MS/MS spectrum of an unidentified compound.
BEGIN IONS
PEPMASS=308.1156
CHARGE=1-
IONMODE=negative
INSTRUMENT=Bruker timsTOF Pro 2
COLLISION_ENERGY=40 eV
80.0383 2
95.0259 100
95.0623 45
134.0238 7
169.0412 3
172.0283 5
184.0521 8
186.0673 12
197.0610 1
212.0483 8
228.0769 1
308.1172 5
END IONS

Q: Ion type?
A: [M-H]-
Q: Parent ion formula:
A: C16H14N5O2-
Q: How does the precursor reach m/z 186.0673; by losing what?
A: C6H6N2O
Q: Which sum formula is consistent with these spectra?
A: C16H15N5O2
Q: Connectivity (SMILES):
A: Cc1c(C(=O)Nc2cccc(Oc3cnccn3)c2)cnn1C
